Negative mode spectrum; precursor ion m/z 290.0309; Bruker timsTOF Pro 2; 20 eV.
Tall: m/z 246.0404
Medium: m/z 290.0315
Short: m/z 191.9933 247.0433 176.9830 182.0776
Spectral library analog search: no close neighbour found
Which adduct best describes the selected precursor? [M-H]-
Provide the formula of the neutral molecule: C11H11F2NO4S
Parent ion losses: CO2 (carbon dioxide) to 246.0404
Anyone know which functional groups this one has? carboxylic acid, sulfonamide, benzene ring, pyrrolidine, aryl fluoride
SMILES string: O=C(O)C1CCN(S(=O)(=O)c2cc(F)cc(F)c2)C1
